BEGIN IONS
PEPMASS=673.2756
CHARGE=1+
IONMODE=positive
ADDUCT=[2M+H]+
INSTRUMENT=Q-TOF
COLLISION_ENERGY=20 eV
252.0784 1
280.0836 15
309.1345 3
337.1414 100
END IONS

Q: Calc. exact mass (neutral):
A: 336.1335
Q: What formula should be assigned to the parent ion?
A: C34H33N12O4+
Q: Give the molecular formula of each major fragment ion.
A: 337.1414 C17H17N6O2+; 280.0836 C14H10N5O2+
Q: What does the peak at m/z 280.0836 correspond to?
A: C14H10N5O2+
Q: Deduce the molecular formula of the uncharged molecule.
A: C17H16N6O2
Q: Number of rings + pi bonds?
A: 13
Q: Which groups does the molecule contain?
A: amide, benzene ring, pyridine
Q: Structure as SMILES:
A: Cc1ccc(C(=O)NC2CC2)cc1NC(=O)c1cnc2[nH]nnc2c1
